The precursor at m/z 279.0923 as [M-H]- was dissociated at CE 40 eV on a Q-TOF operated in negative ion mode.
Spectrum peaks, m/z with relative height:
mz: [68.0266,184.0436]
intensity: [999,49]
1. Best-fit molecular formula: C12H16N4O2S
2. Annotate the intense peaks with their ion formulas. 184.0436 C8H10NO2S-, 68.0266 C2H2N3-
3. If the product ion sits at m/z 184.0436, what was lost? C4H5N3
4. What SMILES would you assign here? CCc1ccccc1S(=O)(=O)NCCn1cnnc1
